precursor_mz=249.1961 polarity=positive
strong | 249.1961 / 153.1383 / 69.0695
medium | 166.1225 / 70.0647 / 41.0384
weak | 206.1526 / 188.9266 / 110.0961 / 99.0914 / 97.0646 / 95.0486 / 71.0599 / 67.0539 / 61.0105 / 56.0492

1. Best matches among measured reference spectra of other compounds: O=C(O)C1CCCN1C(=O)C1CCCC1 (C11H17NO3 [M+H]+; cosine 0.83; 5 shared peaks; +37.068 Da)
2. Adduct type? [M+H-H2O]+
3. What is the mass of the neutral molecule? 266.1994
4. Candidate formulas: C15H26N2O2 (-0.1 ppm), C8H26N8S (-2.7 ppm), C10H27ClN6 (+3.1 ppm), C12H27FN2O3 (-4.4 ppm)
5. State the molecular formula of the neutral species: C15H26N2O2
6. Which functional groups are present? amide, alcohol, tertiary amine, piperazine
7. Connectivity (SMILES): C(O)(CN1CCN(C(=O)C2CCCC2)CC1)C1CC1
8. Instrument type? Orbitrap ID-X
9. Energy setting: NCE 20/45/60 merged
